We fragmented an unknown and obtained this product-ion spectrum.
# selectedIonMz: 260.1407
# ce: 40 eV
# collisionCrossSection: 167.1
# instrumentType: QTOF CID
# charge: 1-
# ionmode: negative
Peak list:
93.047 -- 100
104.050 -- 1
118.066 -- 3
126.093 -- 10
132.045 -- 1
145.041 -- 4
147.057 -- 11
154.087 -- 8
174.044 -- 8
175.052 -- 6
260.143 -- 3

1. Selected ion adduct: [M-H]-
2. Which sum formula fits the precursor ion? C14H18N3O2-
3. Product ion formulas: 174.044 C9H6N2O2-, 154.087 C8H12NO2-, 147.057 C8H7N2O-, 126.093 C7H12NO-, 93.047 C5H5N2-
4. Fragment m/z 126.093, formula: C7H12NO-
5. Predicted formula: C14H19N3O2
6. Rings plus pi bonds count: 7
7. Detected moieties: amide, lactam, pyridine
8. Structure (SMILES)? CC(C)CN1CC(C(=O)Nc2ccncc2)CC1=O
